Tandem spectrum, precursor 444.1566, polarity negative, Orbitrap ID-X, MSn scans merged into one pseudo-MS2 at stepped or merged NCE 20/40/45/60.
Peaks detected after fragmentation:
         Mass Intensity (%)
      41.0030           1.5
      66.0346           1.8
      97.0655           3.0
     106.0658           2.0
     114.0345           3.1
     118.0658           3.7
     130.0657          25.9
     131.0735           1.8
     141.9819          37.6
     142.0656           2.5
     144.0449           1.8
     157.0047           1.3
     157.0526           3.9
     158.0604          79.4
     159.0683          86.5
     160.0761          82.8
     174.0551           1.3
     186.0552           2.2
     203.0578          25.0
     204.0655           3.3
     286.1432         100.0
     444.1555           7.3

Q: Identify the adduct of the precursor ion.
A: [M-H]-
Q: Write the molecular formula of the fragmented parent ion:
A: C24H27ClNO5-
Q: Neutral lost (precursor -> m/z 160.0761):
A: C14H17ClO4
Q: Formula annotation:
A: C24H28ClNO5
Q: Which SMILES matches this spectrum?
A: COc1cc(C2C(C(=O)OC3CCCCC3)=C(C)NC3=C2C(=O)CCC3)cc(Cl)c1O
